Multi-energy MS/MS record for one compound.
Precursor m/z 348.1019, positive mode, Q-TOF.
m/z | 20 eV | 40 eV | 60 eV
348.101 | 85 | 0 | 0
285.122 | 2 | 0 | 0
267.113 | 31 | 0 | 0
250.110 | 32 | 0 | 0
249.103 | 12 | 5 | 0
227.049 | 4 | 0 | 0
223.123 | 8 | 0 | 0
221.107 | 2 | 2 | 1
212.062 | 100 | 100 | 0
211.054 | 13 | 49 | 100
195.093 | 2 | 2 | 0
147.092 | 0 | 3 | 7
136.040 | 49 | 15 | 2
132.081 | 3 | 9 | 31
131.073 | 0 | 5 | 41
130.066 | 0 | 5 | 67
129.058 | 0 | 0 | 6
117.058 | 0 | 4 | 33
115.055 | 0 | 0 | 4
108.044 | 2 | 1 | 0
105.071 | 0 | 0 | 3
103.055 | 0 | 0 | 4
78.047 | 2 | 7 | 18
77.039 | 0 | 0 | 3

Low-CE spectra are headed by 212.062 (C9H12N2O2S+); high-CE spectra are headed by 211.054 (C9H11N2O2S+).
ADDUCT	[M+H]+
FORMULA	C16H17N3O4S
SMILES	NS(=O)(=O)c1ccc2c(c1)N(Cc1ccccc1[N+](=O)[O-])CCC2
